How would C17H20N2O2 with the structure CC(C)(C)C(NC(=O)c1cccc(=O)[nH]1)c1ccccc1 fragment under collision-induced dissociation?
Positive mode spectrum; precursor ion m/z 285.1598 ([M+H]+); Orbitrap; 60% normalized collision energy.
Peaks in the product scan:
(91.0544 m/z, 100)(C7H7+) (105.0701 m/z, 57) (112.0396 m/z, 22) (94.0289 m/z, 6)(C5H4NO+) (79.0544 m/z, 4)(C6H7+) (69.0699 m/z, 3)(C5H9+)
(103.0545 m/z, 3)
